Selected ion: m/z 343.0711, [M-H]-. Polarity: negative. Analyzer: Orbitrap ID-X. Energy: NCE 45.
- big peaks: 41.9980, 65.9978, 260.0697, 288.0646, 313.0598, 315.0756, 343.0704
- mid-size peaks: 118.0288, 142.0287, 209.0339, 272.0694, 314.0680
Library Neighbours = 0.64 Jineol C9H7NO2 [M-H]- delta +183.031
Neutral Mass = 344.0797
Formula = C20H12N2O4
Fragments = 315.0756 C19H11N2O3-; 313.0598 C19H9N2O3-; 288.0646 C18H10NO3-
Smiles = N#Cc1c(-c2ccc3c(c2)OCO3)c2c([nH]c1=O)-c1ccccc1OC2
